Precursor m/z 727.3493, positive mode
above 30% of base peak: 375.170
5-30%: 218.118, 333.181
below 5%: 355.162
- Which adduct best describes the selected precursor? [2M+Na]+
- Neutral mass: 352.1798
- Candidate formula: C18H25FN2O4
- Present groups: amide; methoxy; tertiary amine; benzene ring; morpholine; pyrrolidine
- Please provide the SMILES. O1CCN(C(=O)C2CC(F)CN2CCOc2cccc(OC)c2)CC1
- Common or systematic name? 4-[(2S,4R)-4-fluoro-1-[2-(3-methoxyphenoxy)ethyl]pyrrolidine-2-carbonyl]morpholine
- Instrument: Bruker timsTOF Pro 2
- Collision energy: 60 eV
- Collision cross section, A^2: 255.7
